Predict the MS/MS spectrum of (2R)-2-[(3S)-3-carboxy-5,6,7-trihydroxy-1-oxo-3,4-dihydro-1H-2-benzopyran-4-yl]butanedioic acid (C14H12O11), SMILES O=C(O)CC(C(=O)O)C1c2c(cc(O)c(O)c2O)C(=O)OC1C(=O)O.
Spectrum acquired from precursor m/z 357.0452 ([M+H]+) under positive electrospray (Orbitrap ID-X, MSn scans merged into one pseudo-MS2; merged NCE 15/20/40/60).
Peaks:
191.034,393 "C10H7O4+" / 203.034,423 "C11H7O4+" / 219.029,550 "C11H7O5+" / 247.024,341 "C12H7O6+" / 275.020,456 "C13H7O7+" / 293.030,999 "C13H9O8+" / 321.025,349 "C14H9O9+" / 339.035,723 "C14H11O10+"
